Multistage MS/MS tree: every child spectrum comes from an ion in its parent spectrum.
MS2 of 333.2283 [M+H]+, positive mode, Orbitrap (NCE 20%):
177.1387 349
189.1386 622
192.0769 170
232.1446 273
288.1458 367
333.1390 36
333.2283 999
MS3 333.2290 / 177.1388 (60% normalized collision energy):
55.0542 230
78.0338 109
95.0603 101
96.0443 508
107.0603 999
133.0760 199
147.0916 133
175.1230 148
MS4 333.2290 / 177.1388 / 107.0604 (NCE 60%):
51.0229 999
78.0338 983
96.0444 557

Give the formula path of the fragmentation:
C18H29N4O2+, minus C7H12N2O2 gives C11H17N2+, minus C5H10 gives C6H7N2+
Formula	C18H28N4O2
Smiles	CC1CCN(c2ccc(CNC(=O)N3CCC(O)CC3)cn2)CC1
